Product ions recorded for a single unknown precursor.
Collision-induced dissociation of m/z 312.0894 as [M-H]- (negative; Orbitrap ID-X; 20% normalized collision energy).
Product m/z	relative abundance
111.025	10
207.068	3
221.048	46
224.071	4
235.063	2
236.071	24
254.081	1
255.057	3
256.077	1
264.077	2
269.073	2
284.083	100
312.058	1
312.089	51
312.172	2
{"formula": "C15H12FN5O2", "smiles": "COc1ccc(C(=O)Nc2cccc(-c3nn[nH]n3)c2)c(F)c1"}
